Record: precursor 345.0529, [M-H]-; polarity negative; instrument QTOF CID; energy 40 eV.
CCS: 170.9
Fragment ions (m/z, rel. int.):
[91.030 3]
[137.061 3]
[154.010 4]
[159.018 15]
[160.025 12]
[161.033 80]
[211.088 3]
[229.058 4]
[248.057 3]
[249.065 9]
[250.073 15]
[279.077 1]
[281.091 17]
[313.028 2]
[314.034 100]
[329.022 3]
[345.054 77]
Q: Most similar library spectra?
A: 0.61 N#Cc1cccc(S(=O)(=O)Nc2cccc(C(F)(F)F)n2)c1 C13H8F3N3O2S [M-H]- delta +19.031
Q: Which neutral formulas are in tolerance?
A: C14H13F3N2O3S (+0.8 ppm), C11H17ClF6OS (+2.6 ppm), C10H12F5N4O2P (-4.7 ppm); 123 CHNOPSFCl formulas within 10 ppm
Q: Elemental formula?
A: C14H13F3N2O3S
Q: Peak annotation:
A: 314.034 C13H9F3N2O2S-, 161.033 C6H4F3N2-, 159.018 C6H2F3N2-
Q: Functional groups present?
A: methoxy, sulfonamide, benzene ring, pyridine, trifluoromethyl
Q: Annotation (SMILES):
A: COCc1cccc(S(=O)(=O)Nc2cccc(C(F)(F)F)n2)c1
